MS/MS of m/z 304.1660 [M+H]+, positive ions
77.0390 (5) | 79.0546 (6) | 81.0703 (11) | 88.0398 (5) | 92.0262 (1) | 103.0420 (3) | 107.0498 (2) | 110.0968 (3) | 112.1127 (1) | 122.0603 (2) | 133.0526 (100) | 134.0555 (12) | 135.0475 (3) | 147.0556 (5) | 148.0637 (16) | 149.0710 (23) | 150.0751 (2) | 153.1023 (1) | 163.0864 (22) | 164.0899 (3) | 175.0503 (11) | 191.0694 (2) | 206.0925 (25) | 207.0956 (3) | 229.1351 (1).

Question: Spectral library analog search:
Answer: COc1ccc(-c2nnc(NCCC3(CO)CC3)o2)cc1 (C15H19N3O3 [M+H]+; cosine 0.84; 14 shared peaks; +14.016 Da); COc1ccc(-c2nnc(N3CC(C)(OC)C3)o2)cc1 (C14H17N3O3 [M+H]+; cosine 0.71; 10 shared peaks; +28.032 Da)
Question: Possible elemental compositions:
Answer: C9H21N9OS (-0.8 ppm), C16H21N3O3 (+1.4 ppm), C10H22N7O2P (+4.8 ppm), C11H21F4N3O2 (+5.7 ppm), C14H20F3N3O (+9.5 ppm); 20 CHNOPSFCl formulas within 10 ppm
Question: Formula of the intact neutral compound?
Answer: C16H21N3O3
Question: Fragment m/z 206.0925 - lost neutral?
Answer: C6H10O
Question: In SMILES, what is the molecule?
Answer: COc1ccc(-c2nnc(N(C)C3CCCCC3O)o2)cc1
Question: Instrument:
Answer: Bruker timsTOF Pro 2
Question: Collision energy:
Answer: 40 eV
Question: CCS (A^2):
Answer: 173.8
